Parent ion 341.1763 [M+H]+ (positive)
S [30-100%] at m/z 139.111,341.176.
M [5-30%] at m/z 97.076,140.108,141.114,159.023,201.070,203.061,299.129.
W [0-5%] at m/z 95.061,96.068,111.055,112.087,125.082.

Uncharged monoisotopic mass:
340.1681
Candidate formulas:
C14H24N6O2S (+2.6 ppm), C21H24O4 (+4.6 ppm), C15H33O2PS2 (+9.0 ppm); 46 CHNOPSFCl formulas within 10 ppm
Give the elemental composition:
C14H24N6O2S
Compound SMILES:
Cc1nn(C(C)C)c(C)c1S(=O)(=O)Nc1nc(C(C)C)nn1C
Annotated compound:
3,5-dimethyl-N-[1-methyl-3-(propan-2-yl)-1H-1,2,4-triazol-5-yl]-1-(propan-2-yl)-1H-pyrazole-4-sulfonamide
MS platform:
Bruker timsTOF Pro 2
Energy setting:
stepped 20/40/60 eV
Collision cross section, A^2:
187.3
